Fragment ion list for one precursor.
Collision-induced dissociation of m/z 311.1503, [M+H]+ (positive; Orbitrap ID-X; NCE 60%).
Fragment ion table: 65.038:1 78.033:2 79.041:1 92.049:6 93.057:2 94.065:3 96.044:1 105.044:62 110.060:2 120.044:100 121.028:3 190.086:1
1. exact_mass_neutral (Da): 310.1430
2. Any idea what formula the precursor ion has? C17H19N4O2+
3. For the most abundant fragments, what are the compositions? 120.044 C7H6NO+; 105.044 C6H5N2+; 92.049 C6H6N+
4. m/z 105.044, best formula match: C6H5N2+
5. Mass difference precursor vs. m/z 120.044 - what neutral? C10H13N3O
6. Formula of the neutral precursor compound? C17H18N4O2
7. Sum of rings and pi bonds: 11
8. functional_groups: amide; benzene ring; pyridine
9. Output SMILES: CCCC(=O)Nc1ccc(C(=O)NN=Cc2cccnc2)cc1
